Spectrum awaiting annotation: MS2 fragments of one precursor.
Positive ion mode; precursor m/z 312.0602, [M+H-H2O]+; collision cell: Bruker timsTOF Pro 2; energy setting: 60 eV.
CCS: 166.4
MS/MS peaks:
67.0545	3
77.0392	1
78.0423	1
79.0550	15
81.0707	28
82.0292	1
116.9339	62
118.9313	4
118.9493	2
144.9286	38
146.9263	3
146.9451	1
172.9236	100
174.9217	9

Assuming [M+H-H2O]+, what neutral mass results? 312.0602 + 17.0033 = 329.0635 Da.
Allowing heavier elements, C14H20BrNO3 fits at +2.5 ppm (RDBE 5).
The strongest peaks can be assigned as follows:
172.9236 C5H2BrO2+, loss of C9H17N
144.9286 C4H2BrO+, loss of C10H17NO
116.9339 C3H2Br+, loss of C11H17NO2
81.0707 C6H9+, loss of C8H10BrNO2
79.0550 C6H7+, loss of C8H12BrNO2
Likely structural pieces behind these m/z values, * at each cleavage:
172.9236 *C(=O)c1coc(Br)c1
144.9286 *c1coc(Br)c1
81.0707 *C1CCCCC1
Structure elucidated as CC(O)(CNC(=O)c1coc(Br)c1)C1CCCCC1; its formula is C14H20BrNO3.
